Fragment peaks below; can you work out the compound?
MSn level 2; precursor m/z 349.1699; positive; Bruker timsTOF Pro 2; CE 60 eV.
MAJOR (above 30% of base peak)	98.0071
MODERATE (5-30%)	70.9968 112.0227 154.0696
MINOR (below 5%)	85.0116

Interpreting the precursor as [M+H]+ gives M = 349.1699 - 1.0073, i.e. 348.1626 Da.
Formula: C17H24N4O2S, +1.8 ppm, RDBE 8 (one of 58 candidates at 10 ppm).
How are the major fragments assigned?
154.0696 C8H12NS+, loss of C9H13N3O2
98.0071 C4H4NS+, loss of C13H21N3O2
Proposed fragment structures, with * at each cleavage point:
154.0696 *Cc1csc(C(C)(C)C)n1
98.0071 *Cc1csc(*)n1
Our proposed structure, Cc1cc(C(=O)N2CCN(Cc3csc(C(C)(C)C)n3)CC2)on1, matches the formula C17H24N4O2S.
